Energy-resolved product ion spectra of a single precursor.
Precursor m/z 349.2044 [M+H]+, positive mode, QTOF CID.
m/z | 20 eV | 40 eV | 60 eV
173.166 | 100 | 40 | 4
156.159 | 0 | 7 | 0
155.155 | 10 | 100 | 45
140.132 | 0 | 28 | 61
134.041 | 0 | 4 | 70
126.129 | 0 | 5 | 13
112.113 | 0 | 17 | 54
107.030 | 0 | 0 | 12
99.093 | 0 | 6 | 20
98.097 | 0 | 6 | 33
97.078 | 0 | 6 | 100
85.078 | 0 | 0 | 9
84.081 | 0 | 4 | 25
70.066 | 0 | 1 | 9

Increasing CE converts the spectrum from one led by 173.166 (C9H21N2O+) to one led by 97.078 (C5H9N2+).
Question: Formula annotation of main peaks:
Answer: 173.166 C9H21N2O+, 155.155 C9H19N2+, 140.132 C8H16N2+, 134.041 C8H5FN+, 126.129 C8H16N+, 112.113 C7H14N+, 107.030 C7H4F+, 99.093 C5H11N2+
Question: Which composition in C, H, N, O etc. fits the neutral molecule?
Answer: C18H25FN4O2
Question: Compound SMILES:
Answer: c1(F)ccc(C#N)cc1CNC(=O)N1CCN(CC(C)(C)O)CC1C
Question: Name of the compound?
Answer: N-[(5-cyano-2-fluorophenyl)methyl]-4-(2-hydroxy-2-methylpropyl)-2-methylpiperazine-1-carboxamide
